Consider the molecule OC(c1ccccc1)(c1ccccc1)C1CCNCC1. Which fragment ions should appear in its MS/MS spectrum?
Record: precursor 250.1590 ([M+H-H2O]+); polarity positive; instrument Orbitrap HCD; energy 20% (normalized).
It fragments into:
44.049|0.03 = C2H6N+
56.049|0.07 = C3H6N+
70.065|0.03 = C4H8N+
82.065|0.04 = C5H8N+
91.054|0.10 = C7H7+
105.070|0.03 = C8H9+
132.080|0.19 = C9H10N+
143.085|0.10 = C11H11+
167.086|0.05 = C13H11+
181.101|0.05 = C14H13+
250.159|1.00 = C18H20N+
